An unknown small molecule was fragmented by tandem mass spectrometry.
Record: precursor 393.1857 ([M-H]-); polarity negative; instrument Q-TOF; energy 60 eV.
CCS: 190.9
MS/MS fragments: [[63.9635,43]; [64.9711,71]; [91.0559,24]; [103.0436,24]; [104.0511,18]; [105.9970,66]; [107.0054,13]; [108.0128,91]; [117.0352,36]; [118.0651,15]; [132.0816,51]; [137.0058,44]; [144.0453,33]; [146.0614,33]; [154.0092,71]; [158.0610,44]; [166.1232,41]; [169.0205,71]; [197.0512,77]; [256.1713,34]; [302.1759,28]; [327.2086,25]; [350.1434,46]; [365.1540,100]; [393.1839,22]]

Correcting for [M-H]-, the parent compound comes out at 393.1857 + 1.0073 = 394.1930 Da.
A 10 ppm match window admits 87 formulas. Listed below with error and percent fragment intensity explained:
C20H30N2O4S +0.9 ppm, 99%
C19H28FN4O2P -1.1 ppm, 87%
C14H31N6O3PS +3.5 ppm, 96%
In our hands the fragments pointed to C20H30N2O4S: +0.9 ppm, RDBE 7.
What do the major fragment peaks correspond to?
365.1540 C18H25N2O4S-, loss of ethylene (C2H4)
197.0512 C9H11NO2S-, loss of C11H18NO2
169.0205 C7H7NO2S-, loss of C13H22NO2
108.0128 C2H6NO2S-, loss of C18H23NO2
64.9711 HO2S-, loss of C20H28N2O2
Structural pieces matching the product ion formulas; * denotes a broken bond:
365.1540 *NS(=O)(=O)c1ccc(CC(=O)N2CCC(C3CCCOC3)CC2)cc1
197.0512 *Cc1ccc(S(=O)(=O)NCC)cc1
108.0128 *S(=O)(=O)NCC
Hence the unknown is CCNS(=O)(=O)c1ccc(CC(=O)N2CCC(C3CCCOC3)CC2)cc1, corresponding to C20H30N2O4S.
